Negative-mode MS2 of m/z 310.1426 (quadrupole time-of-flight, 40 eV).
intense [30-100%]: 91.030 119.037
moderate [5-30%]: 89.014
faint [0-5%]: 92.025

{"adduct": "[M-H]-", "formula": "C15H17N7O", "precursor_ion": "C15H16N7O-", "fragments": "119.037 C5H3N4-, 91.030 C5H3N2-, 89.014 C5HN2-", "name": "6-{[(2S,3R)-2-(1,5-dimethyl-1H-pyrazol-4-yl)-1-methyl-5-oxopyrrolidin-3-yl]amino}pyridazine-3-carbonitrile", "smiles": "c1(C2C(Nc3ccc(C#N)nn3)CC(=O)N2C)cnn(C)c1C"}
